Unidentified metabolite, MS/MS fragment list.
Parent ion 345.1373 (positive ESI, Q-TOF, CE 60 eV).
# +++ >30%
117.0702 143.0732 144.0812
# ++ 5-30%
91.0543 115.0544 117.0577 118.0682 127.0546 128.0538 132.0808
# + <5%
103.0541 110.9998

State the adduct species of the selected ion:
[M+H]+
Neutral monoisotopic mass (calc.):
344.1292
Assign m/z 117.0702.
C9H9+
From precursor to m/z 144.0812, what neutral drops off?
C9H12ClNO2
Predicted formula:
C19H21ClN2O2
What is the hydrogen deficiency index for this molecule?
10
Substructures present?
alcohol; secondary amine; benzene ring; indole; aryl chloride
Structure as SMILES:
OC(CNCCc1c[nH]c2ccccc12)COc1ccc(Cl)cc1
